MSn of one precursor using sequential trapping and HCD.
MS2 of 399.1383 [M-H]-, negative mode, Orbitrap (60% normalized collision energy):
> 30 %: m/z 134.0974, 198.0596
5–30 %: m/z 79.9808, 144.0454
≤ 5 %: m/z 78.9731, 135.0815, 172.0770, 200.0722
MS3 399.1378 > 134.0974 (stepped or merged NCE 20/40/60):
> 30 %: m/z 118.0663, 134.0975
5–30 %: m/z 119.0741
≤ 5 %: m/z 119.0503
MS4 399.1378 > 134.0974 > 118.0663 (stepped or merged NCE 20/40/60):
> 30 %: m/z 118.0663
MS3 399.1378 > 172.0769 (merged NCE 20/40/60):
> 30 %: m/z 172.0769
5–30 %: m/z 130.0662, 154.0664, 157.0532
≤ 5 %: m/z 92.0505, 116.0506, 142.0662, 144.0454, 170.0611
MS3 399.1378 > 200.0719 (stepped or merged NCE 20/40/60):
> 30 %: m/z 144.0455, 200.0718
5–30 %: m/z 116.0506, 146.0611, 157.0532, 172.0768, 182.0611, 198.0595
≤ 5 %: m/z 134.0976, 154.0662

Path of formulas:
C21H23N2O4S- -(C12H11NO4S)-> C9H12N- -(CH4)-> C8H8N-
C21H23N2O4S- -(C10H13NO3S)-> C11H10NO-
C21H23N2O4S- -(C9H13NO2S)-> C12H10NO2-
1. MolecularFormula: C21H24N2O4S
2. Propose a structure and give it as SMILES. CC(C)c1cccc(S(=O)(=O)NC(=O)CCC2Cc3ccccc3NC2=O)c1
